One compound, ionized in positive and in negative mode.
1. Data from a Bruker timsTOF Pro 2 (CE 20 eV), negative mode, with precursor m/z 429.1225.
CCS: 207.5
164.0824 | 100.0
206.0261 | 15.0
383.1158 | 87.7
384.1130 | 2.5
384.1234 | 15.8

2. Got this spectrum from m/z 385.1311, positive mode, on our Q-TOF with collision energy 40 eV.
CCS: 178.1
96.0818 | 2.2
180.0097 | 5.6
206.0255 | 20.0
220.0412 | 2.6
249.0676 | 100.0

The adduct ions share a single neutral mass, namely 384.1243 from 429.1225 as [M+HCOO]-; 384.1238 from 385.1311 as [M+H]+.
FORMULA	C17H19F3N4OS
FRAGMENTS	from the [M+HCOO]- precursor, 383.1158 C17H18F3N4OS-; 164.0824 C8H10N3O-
NAME	N-[(pyridin-3-yl)methyl]-2-{3-[4-(trifluoromethyl)-1,3-thiazol-2-yl]piperidin-1-yl}acetamide
SMILES	O=C(CN1CCCC(c2nc(C(F)(F)F)cs2)C1)NCc1cccnc1
